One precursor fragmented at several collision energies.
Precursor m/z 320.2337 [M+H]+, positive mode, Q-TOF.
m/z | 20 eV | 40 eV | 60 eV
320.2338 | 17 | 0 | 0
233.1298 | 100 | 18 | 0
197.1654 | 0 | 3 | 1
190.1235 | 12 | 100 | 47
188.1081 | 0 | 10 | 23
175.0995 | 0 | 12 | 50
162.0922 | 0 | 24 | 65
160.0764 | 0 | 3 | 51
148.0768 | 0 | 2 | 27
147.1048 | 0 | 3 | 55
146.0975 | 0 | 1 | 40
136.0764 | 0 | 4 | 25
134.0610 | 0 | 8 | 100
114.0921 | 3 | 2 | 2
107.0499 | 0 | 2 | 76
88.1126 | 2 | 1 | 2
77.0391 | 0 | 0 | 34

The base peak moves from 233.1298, C13H17N2O2+, at the lowest energy to 134.0610, C8H8NO+, at the highest.
1. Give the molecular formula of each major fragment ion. 233.1298 C13H17N2O2+; 190.1235 C12H16NO+; 188.1081 C12H14NO+; 175.0995 C11H13NO+; 162.0922 C10H12NO+; 160.0764 C10H10NO+; 148.0768 C9H10NO+; 147.1048 C10H13N+
2. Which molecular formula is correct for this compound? C18H29N3O2
3. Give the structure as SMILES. C1C(NC(=O)N(CC)CCC)CCCN1c1cccc(OC)c1
